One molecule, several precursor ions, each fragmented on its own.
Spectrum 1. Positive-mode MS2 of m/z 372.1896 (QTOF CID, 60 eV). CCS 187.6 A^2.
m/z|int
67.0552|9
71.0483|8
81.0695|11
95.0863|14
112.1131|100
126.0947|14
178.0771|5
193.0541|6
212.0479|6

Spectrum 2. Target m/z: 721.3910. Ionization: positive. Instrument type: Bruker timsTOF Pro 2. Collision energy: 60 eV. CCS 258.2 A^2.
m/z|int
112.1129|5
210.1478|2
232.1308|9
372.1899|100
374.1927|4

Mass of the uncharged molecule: 349.2004 from 372.1896 as [M+Na]+; 349.2009 from 721.3910 as [2M+Na]+.
Q: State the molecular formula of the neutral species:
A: C18H27N3O4
Q: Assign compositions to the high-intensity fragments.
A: from the [2M+Na]+ precursor, 372.1899 C18H27N3NaO4+, 232.1308 C12H19NNaO2+, 112.1129 C7H14N+
Q: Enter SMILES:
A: O=C(NC1(c2noc(C3CCOC3)n2)CCCCCC1)C1CCCO1
